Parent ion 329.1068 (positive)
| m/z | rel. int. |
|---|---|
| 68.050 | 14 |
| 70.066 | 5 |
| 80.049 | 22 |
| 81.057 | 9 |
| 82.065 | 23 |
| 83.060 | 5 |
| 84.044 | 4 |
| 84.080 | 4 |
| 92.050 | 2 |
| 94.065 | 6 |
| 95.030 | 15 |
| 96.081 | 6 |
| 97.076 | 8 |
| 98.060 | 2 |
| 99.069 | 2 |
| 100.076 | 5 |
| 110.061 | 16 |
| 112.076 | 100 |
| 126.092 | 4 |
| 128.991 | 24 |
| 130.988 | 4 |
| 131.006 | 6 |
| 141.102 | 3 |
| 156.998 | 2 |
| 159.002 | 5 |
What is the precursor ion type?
[M+H]+
Provide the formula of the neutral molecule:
C15H18ClFN2O3
Identify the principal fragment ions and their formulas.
128.991 C6H3ClF+, 112.076 C6H10NO+, 110.061 C6H8NO+, 82.065 C5H8N+, 80.049 C5H6N+
What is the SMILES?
CN1CCOC2CN(C(=O)COc3ccc(F)cc3Cl)CC21
MS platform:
Bruker timsTOF Pro 2
Collision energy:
60 eV
CCS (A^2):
167.1
